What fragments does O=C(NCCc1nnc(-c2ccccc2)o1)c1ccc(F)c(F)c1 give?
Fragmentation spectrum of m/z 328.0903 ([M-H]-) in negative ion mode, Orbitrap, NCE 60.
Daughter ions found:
41.998 [100]; 89.039 [9]; 113.020 [5]; 117.045 [22]; 159.056 [3]
